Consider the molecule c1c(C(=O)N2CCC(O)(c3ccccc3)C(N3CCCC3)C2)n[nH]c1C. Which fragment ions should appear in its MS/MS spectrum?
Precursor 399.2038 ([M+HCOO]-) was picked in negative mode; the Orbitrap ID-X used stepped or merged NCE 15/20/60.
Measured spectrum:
(41.9979, 30%)(CNO-) (44.9975, 23%) (81.0449, 10%) (124.0506, 47%) (353.1966, 100%)(C20H25N4O2-)
